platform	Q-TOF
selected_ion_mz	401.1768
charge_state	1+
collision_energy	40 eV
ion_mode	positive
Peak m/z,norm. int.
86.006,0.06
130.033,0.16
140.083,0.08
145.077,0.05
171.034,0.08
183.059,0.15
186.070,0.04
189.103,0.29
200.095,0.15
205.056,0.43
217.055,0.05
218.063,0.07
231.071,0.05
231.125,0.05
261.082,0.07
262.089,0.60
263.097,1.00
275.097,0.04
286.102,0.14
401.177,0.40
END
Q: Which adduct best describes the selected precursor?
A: [M+H]+
Q: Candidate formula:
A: C19H24N6O2S
Q: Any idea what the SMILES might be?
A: CC(C)(C)c1nc(CSc2nnc(N3CCOCC3)n2-c2ccccc2)no1
